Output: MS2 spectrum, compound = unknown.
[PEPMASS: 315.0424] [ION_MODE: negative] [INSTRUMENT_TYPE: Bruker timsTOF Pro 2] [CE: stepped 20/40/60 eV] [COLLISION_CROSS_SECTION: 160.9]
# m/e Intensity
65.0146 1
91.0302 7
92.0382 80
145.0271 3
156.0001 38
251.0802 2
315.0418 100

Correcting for [M-H]-, the parent compound comes out at 315.0424 + 1.0073 = 316.0497 Da.
84 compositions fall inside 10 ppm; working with C13H11F3N2O2S (+1.1 ppm; RDBE 8).
Fragments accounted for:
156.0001 C5H4N2O2S-, loss of C8H6F3
92.0382 C5H4N2-, loss of C8H6F3O2S
91.0302 C5H3N2-, loss of C8H7F3O2S
Substructures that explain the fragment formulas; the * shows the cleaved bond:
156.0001 *S(=O)(=O)Nc1ccncc1
92.0382 *Nc1ccncc1
91.0302 *Nc1ccncc1
Annotation: O=S(=O)(Cc1ccccc1C(F)(F)F)Nc1ccncc1, C13H11F3N2O2S
